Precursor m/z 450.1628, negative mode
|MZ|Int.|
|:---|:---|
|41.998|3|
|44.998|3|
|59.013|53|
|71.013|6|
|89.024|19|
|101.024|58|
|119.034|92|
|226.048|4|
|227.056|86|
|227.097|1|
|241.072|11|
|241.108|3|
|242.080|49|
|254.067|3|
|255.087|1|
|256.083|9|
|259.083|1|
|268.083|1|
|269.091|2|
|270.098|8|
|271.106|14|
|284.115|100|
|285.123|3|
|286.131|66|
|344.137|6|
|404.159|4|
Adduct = [M+HCOO]-
Formula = C18H23N5O6
Fragments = 286.131 C14H16N5O2-; 284.115 C14H14N5O2-; 119.034 C4H7O4-; 101.024 C4H5O3-; 59.013 C2H3O2-
Class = Pteridines and derivatives
Smiles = Cc1cc2nc3c(=O)[nH]c(=O)nc-3n(CC(O)C(O)C(O)CO)c2cc1N(C)C
Name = Roseoflavin
Main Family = Streptomycetaceae
Instrument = Orbitrap ID-X
Collision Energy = merged NCE 15/20/60
